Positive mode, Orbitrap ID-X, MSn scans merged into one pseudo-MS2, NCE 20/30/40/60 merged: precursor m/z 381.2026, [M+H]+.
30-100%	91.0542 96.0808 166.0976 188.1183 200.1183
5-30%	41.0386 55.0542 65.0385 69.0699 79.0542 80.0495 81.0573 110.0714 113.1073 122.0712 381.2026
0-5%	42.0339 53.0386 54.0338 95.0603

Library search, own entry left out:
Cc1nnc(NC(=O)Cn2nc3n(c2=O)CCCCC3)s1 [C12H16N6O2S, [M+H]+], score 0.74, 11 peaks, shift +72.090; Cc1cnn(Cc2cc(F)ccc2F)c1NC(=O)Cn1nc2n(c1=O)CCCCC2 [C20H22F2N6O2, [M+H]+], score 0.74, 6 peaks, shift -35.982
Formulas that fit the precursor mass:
C25H26F2O (+0.4 ppm), C12H25F5N6O2 (-1.6 ppm), C20H24N6O2 (-2.0 ppm); 33 CHNOPSFCl formulas within 5 ppm
Empirical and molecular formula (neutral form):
C20H24N6O2
Neutral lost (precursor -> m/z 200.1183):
C8H11N3O2
SMILES:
C(=O)(Cn1nc2n(c1=O)CCCCC2)Nc1cc(C)nn1Cc1ccccc1
